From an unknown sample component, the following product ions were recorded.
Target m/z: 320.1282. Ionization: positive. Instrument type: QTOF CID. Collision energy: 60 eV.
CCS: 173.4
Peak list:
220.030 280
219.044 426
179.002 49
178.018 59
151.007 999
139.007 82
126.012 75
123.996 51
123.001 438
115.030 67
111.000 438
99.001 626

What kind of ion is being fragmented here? [M+H]+. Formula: C15H18ClN5O. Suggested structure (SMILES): Cc1nc(C(=O)N2CCNCC2C)nn1-c1ccccc1Cl.
